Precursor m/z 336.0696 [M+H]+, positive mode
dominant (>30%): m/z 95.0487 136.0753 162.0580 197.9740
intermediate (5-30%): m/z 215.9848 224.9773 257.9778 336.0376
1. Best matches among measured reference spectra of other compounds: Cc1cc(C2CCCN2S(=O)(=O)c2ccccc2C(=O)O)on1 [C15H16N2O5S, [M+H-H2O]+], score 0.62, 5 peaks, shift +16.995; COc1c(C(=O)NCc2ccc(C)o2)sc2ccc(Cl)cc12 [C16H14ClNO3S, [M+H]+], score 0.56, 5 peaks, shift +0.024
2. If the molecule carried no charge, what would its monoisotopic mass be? 335.0628
3. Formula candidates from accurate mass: C12H19ClN3O2PS (-0.3 ppm), C16H14FNO4S (-1.3 ppm), C8H16ClF2N5O3S (-2.2 ppm); 44 CHNOPSFCl formulas within 5 ppm
4. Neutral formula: C16H14FNO4S
5. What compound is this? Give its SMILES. CC(=O)c1cccc(NC(=O)CS(=O)(=O)c2ccc(F)cc2)c1
6. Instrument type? Orbitrap ID-X
7. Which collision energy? NCE 20
